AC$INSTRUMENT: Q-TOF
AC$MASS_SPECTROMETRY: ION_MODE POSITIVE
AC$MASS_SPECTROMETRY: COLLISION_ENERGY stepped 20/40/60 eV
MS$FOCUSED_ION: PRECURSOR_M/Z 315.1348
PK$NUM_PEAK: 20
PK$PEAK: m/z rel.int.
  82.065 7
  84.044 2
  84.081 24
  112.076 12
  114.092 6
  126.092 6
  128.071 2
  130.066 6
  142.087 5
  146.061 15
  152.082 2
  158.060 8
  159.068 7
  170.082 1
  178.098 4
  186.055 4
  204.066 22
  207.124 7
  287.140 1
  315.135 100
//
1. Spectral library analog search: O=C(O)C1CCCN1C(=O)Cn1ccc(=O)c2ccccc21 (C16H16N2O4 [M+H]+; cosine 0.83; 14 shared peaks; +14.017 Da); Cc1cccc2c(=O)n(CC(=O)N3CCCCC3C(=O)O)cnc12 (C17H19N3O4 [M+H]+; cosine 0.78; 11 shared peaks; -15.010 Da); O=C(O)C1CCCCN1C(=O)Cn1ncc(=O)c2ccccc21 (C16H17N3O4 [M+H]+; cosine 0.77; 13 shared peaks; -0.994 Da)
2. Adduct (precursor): [M+H]+
3. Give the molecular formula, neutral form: C17H18N2O4
4. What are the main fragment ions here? 159.068 C10H9NO+, 158.060 C10H8NO+, 146.061 C9H8NO+, 112.076 C6H10NO+, 84.081 C5H10N+
5. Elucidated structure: O=C(O)C1CCCCN1C(=O)Cn1ccc(=O)c2ccccc21
6. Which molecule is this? 1-[2-(4-oxo-1,4-dihydroquinolin-1-yl)acetyl]piperidine-2-carboxylic acid
